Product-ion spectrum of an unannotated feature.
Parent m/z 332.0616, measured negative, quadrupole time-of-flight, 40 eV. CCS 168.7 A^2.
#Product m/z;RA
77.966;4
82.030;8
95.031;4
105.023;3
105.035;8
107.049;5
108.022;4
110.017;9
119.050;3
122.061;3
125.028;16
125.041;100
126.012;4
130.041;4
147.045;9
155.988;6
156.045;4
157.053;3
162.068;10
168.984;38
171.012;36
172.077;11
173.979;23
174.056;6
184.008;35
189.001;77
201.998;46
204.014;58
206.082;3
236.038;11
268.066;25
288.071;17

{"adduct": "[M-H]-", "formula": "C13H16FNO6S", "smiles": "COc1ccc(S(=O)(=O)N2CCC(OC)(C(=O)O)C2)c(F)c1"}
